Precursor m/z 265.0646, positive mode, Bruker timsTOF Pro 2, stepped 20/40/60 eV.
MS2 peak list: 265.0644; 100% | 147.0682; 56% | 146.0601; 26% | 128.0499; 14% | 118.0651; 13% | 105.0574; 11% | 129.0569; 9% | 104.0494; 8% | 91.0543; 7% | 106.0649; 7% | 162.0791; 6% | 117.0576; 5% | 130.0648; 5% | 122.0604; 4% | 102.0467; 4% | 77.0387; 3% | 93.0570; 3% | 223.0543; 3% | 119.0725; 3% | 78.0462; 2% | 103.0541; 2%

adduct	[M+H]+
candidate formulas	C12H12N2O3S (+1.7 ppm), C10H14F2N2S2 (+2.6 ppm), C7H7F3N6O2 (-3.5 ppm), C14H13ClO3 (+7.6 ppm); 39 CHNOPSFCl formulas within 10 ppm
formula	C12H12N2O3S
smiles	C#CCNS(=O)(=O)c1ccc2c(c1)CCC(=O)N2
